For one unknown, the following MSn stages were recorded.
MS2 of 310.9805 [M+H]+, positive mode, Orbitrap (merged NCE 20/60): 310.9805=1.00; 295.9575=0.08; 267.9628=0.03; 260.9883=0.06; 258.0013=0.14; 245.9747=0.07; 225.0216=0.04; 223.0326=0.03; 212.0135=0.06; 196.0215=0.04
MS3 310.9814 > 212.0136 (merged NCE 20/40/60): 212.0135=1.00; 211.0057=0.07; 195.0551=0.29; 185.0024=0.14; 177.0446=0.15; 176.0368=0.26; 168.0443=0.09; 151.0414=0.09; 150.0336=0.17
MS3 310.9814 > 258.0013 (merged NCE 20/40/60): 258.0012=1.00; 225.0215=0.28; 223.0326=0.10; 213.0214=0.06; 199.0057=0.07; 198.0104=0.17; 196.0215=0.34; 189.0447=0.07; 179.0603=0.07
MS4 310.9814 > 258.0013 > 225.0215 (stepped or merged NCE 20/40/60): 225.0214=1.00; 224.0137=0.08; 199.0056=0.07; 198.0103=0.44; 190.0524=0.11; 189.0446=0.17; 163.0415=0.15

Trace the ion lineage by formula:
C13H9Cl2N2OS+ -(CH4ClOS)-> C12H5ClN2+
C13H9Cl2N2OS+ -(ClH2O)-> C13H7ClN2S+ -(HS)-> C13H6ClN2+
{"formula": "C13H8Cl2N2OS", "smiles": "CSc1cc(-c2ccc(Cl)cc2Cl)[nH]c(=O)c1C#N"}
